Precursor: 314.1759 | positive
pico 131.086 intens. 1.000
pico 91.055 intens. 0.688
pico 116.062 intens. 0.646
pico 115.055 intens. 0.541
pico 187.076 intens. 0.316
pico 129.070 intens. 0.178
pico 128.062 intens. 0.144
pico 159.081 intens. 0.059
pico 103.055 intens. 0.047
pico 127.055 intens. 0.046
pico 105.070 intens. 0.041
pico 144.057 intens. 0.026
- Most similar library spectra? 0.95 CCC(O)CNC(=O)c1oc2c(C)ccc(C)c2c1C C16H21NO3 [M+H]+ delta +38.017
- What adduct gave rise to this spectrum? [M+H]+
- Neutral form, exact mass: 313.1678
- State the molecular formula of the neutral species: C19H23NO3
- Structural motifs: amide; benzene ring; furan
- Output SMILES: c1cc(C)c2c(C)c(C(=O)NC3(C4CCOC4)CC3)oc2c1C
- MS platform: Bruker timsTOF Pro 2
- Collision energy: 60 eV
- Collision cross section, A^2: 177.1
